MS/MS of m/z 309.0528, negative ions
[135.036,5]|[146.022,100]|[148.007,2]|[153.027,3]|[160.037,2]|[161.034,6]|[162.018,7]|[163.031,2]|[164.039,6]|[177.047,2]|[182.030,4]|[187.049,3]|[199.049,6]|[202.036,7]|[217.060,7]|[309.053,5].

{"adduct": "[M-H]-", "neutral_mass": "310.0599", "candidate_formulas": "C11H13F3N2O3S (+0.6 ppm), C8H18Cl2F2N4S (+1.1 ppm), C11H10F4N2O4 (+7.8 ppm), C10H16Cl2F4N2 (-8.4 ppm); 79 CHNOPSFCl formulas within 10 ppm", "formula": "C11H13F3N2O3S", "rdbe": "5", "smiles": "C1COCC1(C)NS(=O)(=O)c1cccnc1C(F)(F)F", "instrument": "Bruker timsTOF Pro 2", "collision_energy": "40 eV", "ccs": "156.8"}
